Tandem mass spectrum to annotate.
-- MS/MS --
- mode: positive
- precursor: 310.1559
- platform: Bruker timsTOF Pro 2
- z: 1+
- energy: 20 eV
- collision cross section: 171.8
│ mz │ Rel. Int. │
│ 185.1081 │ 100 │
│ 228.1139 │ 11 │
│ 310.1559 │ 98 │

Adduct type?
[M+H]+
What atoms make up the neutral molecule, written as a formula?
C18H19N3O2
Assigned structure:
Cc1cc(C)n(-c2ccccc2CNC(=O)c2occc2C)n1
